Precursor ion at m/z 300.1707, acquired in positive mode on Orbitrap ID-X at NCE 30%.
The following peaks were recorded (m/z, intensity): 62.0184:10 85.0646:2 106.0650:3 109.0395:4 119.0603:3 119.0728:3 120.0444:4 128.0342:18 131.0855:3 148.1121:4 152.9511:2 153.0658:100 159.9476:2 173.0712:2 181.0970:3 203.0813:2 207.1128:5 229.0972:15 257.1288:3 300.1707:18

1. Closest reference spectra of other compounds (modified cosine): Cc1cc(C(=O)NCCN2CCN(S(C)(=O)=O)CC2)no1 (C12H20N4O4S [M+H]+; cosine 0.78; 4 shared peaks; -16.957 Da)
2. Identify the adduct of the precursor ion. [M+H]+
3. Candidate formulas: C17H21N3O2 (+0.2 ppm), C8H23FN7O2P (-0.2 ppm), C10H21N9S (-2.1 ppm), C9H25N5O4S (+2.3 ppm); 11 CHNOPSFCl formulas within 5 ppm
4. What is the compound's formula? C17H21N3O2
5. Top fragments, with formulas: 257.1288 C15H17N2O2+, 229.0972 C13H13N2O2+, 207.1128 C11H15N2O2+, 153.0658 C7H9N2O2+, 148.1121 C10H14N+, 131.0855 C10H11+, 120.0444 C7H6NO+, 109.0395 C5H5N2O+
6. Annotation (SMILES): C(=O)(c1coc(C)n1)N1CCN(c2ccccc2)CC1CC
